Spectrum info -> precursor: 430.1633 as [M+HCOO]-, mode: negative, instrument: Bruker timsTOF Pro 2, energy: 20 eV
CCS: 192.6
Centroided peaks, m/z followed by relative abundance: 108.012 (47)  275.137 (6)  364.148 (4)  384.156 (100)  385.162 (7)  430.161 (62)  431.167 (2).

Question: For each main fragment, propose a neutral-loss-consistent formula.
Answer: 384.156 C15H25F3N3O3S-, 108.012 C2H6NO2S-
Question: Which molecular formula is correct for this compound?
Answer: C15H26F3N3O3S
Question: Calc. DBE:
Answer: 3
Question: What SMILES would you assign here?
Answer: CN(C)S(=O)(=O)C1CN(C(=O)NC2CCCCCC2)CC1C(F)(F)F
